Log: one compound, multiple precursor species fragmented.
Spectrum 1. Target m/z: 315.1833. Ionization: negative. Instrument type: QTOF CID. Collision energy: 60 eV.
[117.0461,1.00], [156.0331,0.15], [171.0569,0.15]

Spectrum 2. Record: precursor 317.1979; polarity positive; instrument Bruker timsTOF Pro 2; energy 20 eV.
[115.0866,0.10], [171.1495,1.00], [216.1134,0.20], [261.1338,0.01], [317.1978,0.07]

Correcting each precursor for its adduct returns 316.1906 from 315.1833 as [M-H]-, 316.1906 from 317.1979 as [M+H]+.
formula	C17H24N4O2
fragments	from the [M-H]- precursor, 171.0569 C10H7N2O-, 156.0331 C9H4N2O-, 117.0461 C7H5N2-
smiles	CN(CC(=O)NC(C)(C)C)C(C)C(=O)Nc1ccccc1C#N
